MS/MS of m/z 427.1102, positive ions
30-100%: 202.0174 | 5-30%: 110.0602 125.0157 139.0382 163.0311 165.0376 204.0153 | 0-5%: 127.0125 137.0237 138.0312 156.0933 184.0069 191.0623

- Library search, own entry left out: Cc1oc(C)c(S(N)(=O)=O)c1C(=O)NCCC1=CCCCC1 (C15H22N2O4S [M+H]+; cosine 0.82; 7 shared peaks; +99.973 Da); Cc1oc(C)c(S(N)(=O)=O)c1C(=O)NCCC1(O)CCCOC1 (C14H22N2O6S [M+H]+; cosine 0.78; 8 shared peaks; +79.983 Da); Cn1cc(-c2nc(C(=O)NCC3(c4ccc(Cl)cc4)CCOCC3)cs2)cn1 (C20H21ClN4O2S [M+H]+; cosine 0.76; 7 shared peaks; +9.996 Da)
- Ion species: [M+H]+
- Which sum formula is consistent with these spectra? C19H23ClN2O5S
- The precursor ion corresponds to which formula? C19H24ClN2O5S+
- Give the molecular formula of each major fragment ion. 202.0174 C7H8NO4S+, 191.0623 C12H12Cl+, 163.0311 C10H8Cl+, 125.0157 C7H6Cl+, 110.0602 C6H8NO+
- Chemical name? N-{[4-(3-chlorophenyl)oxan-4-yl]methyl}-2,5-dimethyl-4-sulfamoylfuran-3-carboxamide
- Structural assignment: Cc1oc(C)c(S(N)(=O)=O)c1C(=O)NCC1(c2cccc(Cl)c2)CCOCC1
- Which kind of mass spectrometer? Bruker timsTOF Pro 2
- Collision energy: 40 eV
- Collision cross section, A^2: 194.9
